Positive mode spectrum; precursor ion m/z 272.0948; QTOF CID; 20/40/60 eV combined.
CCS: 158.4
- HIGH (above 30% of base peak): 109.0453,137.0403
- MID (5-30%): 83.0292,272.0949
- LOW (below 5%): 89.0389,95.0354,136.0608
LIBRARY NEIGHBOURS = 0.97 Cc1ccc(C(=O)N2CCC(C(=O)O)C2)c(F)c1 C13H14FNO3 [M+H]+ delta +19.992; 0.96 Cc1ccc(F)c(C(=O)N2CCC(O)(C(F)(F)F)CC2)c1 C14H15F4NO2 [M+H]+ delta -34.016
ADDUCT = [M+H]+
NEUTRAL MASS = 271.0869
FORMULA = C13H10FN5O
PRECURSOR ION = C13H11FN5O+
DIAGNOSTIC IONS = 109.0453 = fluorobenzyl
SMILES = Cc1ccc(C(=O)Nc2ccnc3ncnn23)c(F)c1
